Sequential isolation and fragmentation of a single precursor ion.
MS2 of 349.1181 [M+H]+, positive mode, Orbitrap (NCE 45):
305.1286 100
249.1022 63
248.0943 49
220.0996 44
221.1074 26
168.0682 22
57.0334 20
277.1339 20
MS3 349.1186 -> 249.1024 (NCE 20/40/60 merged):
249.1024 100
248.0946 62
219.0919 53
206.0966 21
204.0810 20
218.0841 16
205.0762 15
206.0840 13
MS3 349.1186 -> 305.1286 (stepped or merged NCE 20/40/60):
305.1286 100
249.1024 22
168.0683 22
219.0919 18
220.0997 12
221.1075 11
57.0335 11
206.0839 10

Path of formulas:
C20H17N2O4+ -(C4H4O3)-> C16H13N2O+
C20H17N2O4+ -(CO2)-> C19H17N2O2+
FORMULA: C20H16N2O4
CLASS: Alkaloids and derivatives / Camptothecins
SMILES: CCC1(O)C(=O)OCc2c1cc1n(c2=O)Cc2cc3ccccc3nc2-1
NAME: camptothecin
REPORTED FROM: Camptotheca acuminata, Nothapodytes nimmoniana, Ophiorrhiza pumila, Ophiorrhiza liukiuensis and 7 more
